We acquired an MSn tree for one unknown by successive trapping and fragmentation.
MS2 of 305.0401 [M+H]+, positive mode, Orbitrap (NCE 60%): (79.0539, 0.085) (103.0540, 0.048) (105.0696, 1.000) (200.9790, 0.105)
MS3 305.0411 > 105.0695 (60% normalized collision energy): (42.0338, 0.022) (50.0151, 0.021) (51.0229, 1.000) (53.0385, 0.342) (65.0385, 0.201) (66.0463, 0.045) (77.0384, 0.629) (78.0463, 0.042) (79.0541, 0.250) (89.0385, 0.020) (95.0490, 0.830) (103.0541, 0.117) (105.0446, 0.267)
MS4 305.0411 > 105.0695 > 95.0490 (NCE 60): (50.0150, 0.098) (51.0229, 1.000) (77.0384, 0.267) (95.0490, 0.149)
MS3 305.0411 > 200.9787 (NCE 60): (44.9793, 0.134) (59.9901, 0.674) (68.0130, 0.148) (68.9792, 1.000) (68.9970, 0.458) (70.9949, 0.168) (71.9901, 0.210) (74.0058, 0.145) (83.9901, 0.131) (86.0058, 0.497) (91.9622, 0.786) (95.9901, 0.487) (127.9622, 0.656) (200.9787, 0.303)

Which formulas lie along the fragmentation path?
C14H13N2O2S2+ -(C6H4N2O2S2)-> C8H9+
C14H13N2O2S2+ -(C8H8)-> C6H5N2O2S2+
Which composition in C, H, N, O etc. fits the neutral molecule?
C14H12N2O2S2
Q: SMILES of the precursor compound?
C(Sc1nc2[nH]c(O)cc(=O)c2s1)c1ccc(C)cc1
